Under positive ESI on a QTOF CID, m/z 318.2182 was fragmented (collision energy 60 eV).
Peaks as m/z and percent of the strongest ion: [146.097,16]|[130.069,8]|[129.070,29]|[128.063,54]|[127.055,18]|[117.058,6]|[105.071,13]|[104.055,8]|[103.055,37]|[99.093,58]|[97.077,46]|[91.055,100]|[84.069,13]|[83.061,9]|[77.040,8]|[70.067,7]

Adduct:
[M+H]+
Exact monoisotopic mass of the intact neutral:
317.2103
What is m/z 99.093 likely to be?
C5H11N2+
Single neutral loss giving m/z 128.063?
C8H20N3O2
What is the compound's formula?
C18H27N3O2
Degrees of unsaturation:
7
Assigned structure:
c1ccccc1C(C(=O)NC1CC1)N1CCN(CCOC)CC1
